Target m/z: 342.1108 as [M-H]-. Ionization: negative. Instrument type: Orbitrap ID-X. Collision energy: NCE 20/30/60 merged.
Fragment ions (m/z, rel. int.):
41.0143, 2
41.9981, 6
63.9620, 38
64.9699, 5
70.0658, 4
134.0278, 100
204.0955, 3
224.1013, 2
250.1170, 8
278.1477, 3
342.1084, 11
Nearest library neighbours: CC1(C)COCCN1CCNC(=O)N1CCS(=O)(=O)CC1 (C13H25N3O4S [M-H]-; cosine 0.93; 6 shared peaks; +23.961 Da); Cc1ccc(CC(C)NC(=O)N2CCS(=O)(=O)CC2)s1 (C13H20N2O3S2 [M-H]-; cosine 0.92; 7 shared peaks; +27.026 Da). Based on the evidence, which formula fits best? C12H20F3N3O3S. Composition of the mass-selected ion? C12H19F3N3O3S-. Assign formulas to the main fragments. 250.1170 C10H15F3N3O-, 134.0278 C4H8NO2S-, 63.9620 O2S-. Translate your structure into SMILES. N1(C(=O)NCC2CCN(CC(F)(F)F)C2)CCS(=O)(=O)CC1.
